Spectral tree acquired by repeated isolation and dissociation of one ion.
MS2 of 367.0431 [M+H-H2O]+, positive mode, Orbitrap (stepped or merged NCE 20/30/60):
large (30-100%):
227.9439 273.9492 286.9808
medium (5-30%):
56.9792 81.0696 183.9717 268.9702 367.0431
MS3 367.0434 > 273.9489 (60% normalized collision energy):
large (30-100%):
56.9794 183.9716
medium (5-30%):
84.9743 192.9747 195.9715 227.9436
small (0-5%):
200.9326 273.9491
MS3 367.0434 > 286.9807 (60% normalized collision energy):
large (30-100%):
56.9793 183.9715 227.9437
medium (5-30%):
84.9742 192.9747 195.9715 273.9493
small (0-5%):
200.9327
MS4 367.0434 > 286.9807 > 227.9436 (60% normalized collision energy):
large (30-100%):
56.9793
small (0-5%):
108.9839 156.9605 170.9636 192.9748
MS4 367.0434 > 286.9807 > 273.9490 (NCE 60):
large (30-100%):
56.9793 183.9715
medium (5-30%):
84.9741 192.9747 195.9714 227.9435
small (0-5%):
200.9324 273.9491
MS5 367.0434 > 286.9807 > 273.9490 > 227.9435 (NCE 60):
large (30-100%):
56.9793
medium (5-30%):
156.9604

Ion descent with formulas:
C17H17Cl2N2OS+ -(C6H8)-> C11H9Cl2N2OS+ -(C2H5NO)-> C9H4Cl2NS+
Q: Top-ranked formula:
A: C17H18Cl2N2O2S
Q: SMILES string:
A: CN(CC1(O)CCCC1)C(=O)c1csc(-c2ccc(Cl)cc2Cl)n1
